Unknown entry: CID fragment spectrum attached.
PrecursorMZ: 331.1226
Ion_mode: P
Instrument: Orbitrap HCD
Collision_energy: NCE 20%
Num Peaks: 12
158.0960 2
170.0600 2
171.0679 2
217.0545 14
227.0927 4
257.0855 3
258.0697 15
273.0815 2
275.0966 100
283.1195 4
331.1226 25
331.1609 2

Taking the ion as [M+H]+, the neutral mass is 331.1226 - 1.0073 = 330.1153 Da.
For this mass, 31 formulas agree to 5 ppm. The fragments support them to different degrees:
C16H18N4O2S +0.8 ppm, 100%
C15H20ClFN2O3 +2.0 ppm, 95%
C13H16F2N4O4 +4.1 ppm, 96%
Top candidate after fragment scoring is C16H18N4O2S at +0.8 ppm with RDBE 10.
Key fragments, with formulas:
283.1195 C15H15N4O2+, loss of methanethiol (CH4S)
275.0966 C13H15N4OS+, loss of C3H4O
258.0697 C13H12N3OS+, loss of C3H7NO
227.0927 C12H11N4O+, loss of C4H8OS
217.0545 C10H9N4S+, loss of C6H10O2
Substructures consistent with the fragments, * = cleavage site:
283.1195 *c1nnc2c(n1)OC(CC)N(C(=O)CC)c1ccccc1-2
275.0966 *N1c2ccccc2-c2nnc(SC)nc2OC1CC
258.0697 *c1ccccc1-c1nnc(SC)nc1OC(*)CC
227.0927 *c1nnc2c(n1)OC(CC)N(*)c1ccccc1-2
All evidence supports C16H18N4O2S with the connectivity CCC(=O)N1c2ccccc2-c2nnc(SC)nc2OC1CC.
